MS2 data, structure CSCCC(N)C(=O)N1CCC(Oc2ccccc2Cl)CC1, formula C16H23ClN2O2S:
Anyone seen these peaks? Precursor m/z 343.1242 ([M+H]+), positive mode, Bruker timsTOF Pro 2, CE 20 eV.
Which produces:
84.0810:3[C5H10N+] 104.0536:83[C4H10NS+] 212.0843:100[C11H15ClNO+] 295.1210:27[C15H20ClN2O2+] 326.0973:4[C16H21ClNO2S+] 343.1244:48[C16H24ClN2O2S+]
CCS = 177.7
